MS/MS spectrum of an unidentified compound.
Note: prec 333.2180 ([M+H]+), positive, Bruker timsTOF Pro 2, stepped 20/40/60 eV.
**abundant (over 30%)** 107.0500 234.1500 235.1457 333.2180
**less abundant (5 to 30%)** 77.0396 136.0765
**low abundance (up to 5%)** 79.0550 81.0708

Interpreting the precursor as [M+H]+ gives M = 333.2180 - 1.0073, i.e. 332.2107 Da.
Exam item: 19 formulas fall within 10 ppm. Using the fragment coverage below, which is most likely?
C12H28N8OS +0.1 ppm, 100%
C19H28N2O3 +2.2 ppm, 100%
C13H29N6O2P +5.3 ppm, 85%
C12H25FN8O2 +6.8 ppm, 100%
C14H26F2N6O -8.7 ppm, 66%
Candidate C19H28N2O3 preferred (+2.2 ppm, RDBE 7); candidates such as C12H28N8OS achieve the same coverage only with more heteroatom kinds.
Main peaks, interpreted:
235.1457 C13H19N2O2+, loss of C6H10O
234.1500 C14H20NO2+, loss of C5H9NO
136.0765 C8H10NO+, loss of C11H19NO2
107.0500 C7H7O+, loss of C12H22N2O2
77.0396 C6H5+, loss of C13H24N2O3; phenyl
Note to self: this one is CN(C(=O)CN(Cc1cccc(O)c1)C1CCC(O)CC1)C1CC1, C19H28N2O3.
